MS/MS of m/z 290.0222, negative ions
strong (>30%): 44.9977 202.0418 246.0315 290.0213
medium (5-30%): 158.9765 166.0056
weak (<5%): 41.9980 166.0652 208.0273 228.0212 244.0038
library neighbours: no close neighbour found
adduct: [M-H]-
formula: C14H10ClNO4
smiles: O=C(O)c1ccccc1Nc1cc(Cl)ccc1C(=O)O
name: Lobenzarit
instrument: Orbitrap ID-X
collision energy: 20% (normalized)
